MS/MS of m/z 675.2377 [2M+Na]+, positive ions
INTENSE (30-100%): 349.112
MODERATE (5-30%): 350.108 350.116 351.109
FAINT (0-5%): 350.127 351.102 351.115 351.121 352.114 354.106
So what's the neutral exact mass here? 326.1235. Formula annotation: C14H22N4OS2. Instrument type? Bruker timsTOF Pro 2. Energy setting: 20 eV. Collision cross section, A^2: 235.8.
